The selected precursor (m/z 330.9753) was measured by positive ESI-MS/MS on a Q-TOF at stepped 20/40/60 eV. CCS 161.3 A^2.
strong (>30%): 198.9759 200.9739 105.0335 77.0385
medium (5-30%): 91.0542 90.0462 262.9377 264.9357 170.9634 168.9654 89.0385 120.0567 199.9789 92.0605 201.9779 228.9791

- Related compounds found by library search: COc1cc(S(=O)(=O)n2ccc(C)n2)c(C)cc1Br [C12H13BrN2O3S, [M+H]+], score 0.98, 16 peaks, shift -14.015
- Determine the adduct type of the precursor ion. [M+H]+
- Empirical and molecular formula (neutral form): C11H11BrN2O3S
- Precursor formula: C11H12BrN2O3S+
- Interpreted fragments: 198.9759 C8H8BrO+; 91.0542 C7H7+; 77.0385 C6H5+
- Fingerprint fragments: 77.0385 = phenyl
- Assigned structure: Cc1cc(Br)c(OC)cc1S(=O)(=O)n1cccn1
